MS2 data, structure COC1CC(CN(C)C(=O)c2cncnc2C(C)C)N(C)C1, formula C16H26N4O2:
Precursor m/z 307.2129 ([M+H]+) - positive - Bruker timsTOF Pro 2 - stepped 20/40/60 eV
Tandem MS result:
307.2135:1.00 275.1872:0.07 244.1449:0.02
194.1296:0.02 149.0720:0.16 131.0615:0.07
128.1079:0.24 121.0769:0.03 104.0503:0.03
96.0816:0.13 94.0659:0.08 82.0657:0.03
81.0580:0.02
